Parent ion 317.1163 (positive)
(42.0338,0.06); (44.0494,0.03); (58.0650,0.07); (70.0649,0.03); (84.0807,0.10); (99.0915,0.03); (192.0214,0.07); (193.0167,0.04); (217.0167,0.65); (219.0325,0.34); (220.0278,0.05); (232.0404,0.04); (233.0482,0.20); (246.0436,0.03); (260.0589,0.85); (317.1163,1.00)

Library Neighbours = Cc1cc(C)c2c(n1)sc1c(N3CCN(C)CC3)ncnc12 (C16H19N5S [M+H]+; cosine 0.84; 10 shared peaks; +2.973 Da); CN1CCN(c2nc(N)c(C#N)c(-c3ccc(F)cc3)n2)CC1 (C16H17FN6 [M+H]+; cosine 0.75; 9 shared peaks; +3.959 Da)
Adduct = [M+H]+
Candidate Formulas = C16H17ClN4O (-0.2 ppm), C16H16F4O2 (+1.2 ppm), C8H21ClN6O3S (+1.9 ppm), C14H21FN2OS2 (+3.4 ppm); 29 CHNOPSFCl formulas within 5 ppm
Formula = C16H17ClN4O
Smiles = Cc1nc(N2CCN(C)CC2)c2oc3ccc(Cl)cc3c2n1
Name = H4 Receptor antagonist 1
Instrument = Orbitrap ID-X
Collision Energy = stepped or merged NCE 20/60
